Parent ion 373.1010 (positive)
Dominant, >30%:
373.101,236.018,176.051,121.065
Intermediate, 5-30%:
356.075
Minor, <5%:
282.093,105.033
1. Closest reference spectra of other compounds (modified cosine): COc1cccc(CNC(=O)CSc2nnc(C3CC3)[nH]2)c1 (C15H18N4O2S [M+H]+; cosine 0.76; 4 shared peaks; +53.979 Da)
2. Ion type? [M+H]+
3. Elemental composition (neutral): C19H17FN2O3S
4. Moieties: amide, methoxy, thioether, benzene ring, aryl fluoride
5. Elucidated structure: COc1cccc(CNC(=O)CSc2ncc(-c3ccc(F)cc3)o2)c1
6. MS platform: Orbitrap ID-X
7. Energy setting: 20% (normalized)
